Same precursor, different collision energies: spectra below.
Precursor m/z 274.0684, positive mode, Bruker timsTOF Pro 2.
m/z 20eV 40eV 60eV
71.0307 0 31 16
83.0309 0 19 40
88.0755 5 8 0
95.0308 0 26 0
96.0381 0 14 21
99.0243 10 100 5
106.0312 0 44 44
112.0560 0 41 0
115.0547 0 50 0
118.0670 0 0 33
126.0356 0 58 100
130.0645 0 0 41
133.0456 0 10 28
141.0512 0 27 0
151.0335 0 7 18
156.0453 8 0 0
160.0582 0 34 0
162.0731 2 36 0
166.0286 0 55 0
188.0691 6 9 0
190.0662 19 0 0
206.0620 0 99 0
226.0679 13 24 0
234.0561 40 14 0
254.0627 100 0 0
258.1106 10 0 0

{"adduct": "[M+H]+", "fragments": "254.0627 C12H10F2NO3+, 234.0561 C12H9FNO3+, 190.0662 C11H9FNO+, 118.0670 C5H9FNO+, 112.0560 C6H7FN+, 99.0243 C5H4FO+, 71.0307 C4H4F+", "formula": "C12H10F3NO3", "smiles": "O=C(O)c1ccc(NC(=O)C2CC(F)(F)C2)c(F)c1", "name": "4-(3,3-difluorocyclobutaneamido)-3-fluorobenzoic acid"}
